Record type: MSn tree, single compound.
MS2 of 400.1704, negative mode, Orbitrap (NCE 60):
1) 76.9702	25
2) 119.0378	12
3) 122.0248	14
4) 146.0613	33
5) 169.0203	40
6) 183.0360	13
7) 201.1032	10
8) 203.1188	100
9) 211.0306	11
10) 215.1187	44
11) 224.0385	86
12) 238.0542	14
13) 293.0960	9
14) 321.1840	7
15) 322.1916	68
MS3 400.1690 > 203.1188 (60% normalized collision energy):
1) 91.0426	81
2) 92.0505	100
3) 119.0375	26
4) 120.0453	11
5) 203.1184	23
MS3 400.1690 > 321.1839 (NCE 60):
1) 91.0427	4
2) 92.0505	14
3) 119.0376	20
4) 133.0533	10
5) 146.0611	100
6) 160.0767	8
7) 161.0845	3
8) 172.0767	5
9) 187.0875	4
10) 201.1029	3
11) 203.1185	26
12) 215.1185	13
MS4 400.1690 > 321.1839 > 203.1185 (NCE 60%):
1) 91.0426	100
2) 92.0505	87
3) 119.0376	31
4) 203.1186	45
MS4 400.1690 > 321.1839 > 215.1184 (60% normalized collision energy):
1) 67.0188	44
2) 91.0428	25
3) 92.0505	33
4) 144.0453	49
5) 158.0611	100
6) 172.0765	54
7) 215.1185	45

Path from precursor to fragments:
C21H26N3O3S- -(C9H11NO2S)-> C12H15N2O-
C21H26N3O3S- -(CH3O2S)-> C20H23N3O- -(C8H8N)-> C12H15N2O-
C21H26N3O3S- -(CH3O2S)-> C20H23N3O- -(C7H8N)-> C13H15N2O-
adduct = [M-H]-
formula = C21H27N3O3S
smiles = Cc1cccc(CCN2CCC(C(=O)c3ccc(NS(C)(=O)=O)cc3)CC2)n1
